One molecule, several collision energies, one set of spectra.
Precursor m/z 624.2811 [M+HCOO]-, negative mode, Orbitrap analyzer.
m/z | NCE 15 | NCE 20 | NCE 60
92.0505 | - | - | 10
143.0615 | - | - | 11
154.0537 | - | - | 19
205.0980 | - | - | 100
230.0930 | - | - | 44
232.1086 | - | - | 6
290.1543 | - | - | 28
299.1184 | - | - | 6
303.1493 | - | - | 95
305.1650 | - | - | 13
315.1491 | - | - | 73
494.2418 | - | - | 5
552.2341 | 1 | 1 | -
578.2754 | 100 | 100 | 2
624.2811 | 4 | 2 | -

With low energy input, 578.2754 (C34H36N5O4-) is the prominent product ion; with high energy input, 205.0980 (C11H13N2O2-) is.
fragments: 578.2754 C34H36N5O4-; 230.0930 C12H12N3O2-; 205.0980 C11H13N2O2-; 154.0537 C10H6N2-; 143.0615 C9H7N2-; 92.0505 C6H6N-
formula: C34H37N5O4
smiles: Cc1c(NC(=O)c2ccc(C(C)(C)C)cc2)cccc1-c1cn(C)c(=O)c(Nc2ccc(C(=O)N3CCOCC3)cc2)n1
